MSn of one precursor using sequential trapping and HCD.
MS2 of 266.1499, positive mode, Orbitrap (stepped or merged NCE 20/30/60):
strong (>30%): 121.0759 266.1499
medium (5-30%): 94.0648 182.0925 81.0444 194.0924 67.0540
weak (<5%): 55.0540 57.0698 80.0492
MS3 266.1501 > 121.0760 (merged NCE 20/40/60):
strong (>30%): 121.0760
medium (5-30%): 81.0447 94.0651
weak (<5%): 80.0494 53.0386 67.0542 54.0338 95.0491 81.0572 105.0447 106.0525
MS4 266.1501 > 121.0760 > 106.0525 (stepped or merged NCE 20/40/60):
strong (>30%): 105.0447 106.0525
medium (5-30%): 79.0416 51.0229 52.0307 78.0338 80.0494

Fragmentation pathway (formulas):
C13H20N3O3+ -(C6H11NO3)-> C7H9N2+ -(CH3)-> C6H6N2+
{"adduct": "[M+H]+", "formula": "C13H19N3O3", "smiles": "O=C(NOC1CCOCC1)C1CCCc2ccnn21"}
